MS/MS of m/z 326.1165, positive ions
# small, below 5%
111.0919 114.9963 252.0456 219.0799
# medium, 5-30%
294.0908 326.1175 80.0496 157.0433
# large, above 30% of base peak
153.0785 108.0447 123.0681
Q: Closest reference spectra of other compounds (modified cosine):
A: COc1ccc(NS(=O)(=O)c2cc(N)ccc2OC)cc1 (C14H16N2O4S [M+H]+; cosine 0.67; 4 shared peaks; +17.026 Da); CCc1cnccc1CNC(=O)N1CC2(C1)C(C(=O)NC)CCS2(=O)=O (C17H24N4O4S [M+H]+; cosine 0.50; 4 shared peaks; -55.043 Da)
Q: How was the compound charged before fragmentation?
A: [M+H]+
Q: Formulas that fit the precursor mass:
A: C12H21F2N3OS2 (-0.6 ppm), C14H19N3O4S (-1.2 ppm), C18H11N7 (+5.0 ppm); 57 CHNOPSFCl formulas within 10 ppm
Q: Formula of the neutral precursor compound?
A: C14H19N3O4S
Q: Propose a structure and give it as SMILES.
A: COCOc1ccc(NS(=O)(=O)c2cn(C(C)C)cn2)cc1
Q: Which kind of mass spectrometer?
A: Bruker timsTOF Pro 2
Q: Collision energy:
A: stepped 20/40/60 eV
Q: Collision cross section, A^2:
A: 246.5
